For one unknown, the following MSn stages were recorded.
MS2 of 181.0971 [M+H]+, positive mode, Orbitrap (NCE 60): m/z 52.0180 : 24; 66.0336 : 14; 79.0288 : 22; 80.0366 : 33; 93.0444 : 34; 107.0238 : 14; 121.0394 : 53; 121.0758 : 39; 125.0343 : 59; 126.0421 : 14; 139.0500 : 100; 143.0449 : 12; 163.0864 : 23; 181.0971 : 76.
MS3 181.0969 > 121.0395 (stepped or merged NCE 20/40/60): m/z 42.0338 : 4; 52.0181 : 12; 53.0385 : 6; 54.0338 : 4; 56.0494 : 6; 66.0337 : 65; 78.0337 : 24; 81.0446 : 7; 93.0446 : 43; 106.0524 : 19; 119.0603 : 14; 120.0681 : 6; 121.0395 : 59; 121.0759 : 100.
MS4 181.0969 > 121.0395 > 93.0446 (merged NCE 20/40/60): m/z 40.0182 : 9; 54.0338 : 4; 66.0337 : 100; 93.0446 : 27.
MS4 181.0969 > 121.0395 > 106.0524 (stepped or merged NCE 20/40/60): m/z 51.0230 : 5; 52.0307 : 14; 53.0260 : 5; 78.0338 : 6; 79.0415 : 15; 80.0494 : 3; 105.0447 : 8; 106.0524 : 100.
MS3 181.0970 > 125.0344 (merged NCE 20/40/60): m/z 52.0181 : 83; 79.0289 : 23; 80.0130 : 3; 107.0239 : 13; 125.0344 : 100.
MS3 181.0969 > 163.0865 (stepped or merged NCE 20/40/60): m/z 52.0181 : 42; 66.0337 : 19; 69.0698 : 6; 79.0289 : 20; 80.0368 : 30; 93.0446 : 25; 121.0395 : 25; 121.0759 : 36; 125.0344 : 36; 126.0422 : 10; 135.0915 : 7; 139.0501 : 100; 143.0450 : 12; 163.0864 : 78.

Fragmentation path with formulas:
C9H13N2O2+ -(C3H8O)-> C6H5N2O+ -(CO)-> C5H5N2+
C9H13N2O2+ -(C4H8)-> C5H5N2O2+
C9H13N2O2+ -(H2O)-> C9H11N2O+
What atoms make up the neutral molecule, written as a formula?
C9H12N2O2
Write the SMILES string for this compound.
CC1CCc2nc(C(=O)O)cn2C1
